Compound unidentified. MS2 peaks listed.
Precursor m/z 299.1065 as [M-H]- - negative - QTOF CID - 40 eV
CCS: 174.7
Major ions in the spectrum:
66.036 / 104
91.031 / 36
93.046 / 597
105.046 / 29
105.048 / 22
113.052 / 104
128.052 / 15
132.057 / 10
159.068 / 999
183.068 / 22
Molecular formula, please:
C14H13FN6O
Name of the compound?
1-(2-fluoroethyl)-N-[4-(2H-1,2,3-triazol-2-yl)phenyl]-1H-pyrazole-4-carboxamide
Structure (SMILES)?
O=C(Nc1ccc(-n2nccn2)cc1)c1cnn(CCF)c1
